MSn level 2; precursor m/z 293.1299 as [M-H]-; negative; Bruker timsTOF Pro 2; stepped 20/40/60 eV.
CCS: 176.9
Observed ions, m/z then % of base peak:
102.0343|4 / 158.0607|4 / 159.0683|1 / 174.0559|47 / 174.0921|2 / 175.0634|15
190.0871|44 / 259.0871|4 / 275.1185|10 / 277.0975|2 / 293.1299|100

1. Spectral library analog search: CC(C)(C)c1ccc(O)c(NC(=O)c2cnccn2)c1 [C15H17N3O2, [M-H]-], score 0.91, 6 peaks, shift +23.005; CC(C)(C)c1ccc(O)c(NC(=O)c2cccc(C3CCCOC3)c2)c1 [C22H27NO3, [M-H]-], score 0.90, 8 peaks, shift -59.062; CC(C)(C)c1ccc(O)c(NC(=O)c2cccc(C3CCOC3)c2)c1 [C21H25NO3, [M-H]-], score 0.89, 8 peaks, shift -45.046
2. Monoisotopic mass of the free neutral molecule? 294.1368
3. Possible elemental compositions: C18H18N2O2 (+1.2 ppm), C10H19F5N2O2 (+1.7 ppm), C8H16F2N8O2 (+2.5 ppm); 25 CHNOPSFCl formulas within 10 ppm
4. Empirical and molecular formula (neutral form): C18H18N2O2
5. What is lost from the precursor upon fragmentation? H2O (water) to 275.1185
6. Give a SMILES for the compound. CC(C)(C)c1ccc(O)c(NC(=O)c2ccc(C#N)cc2)c1
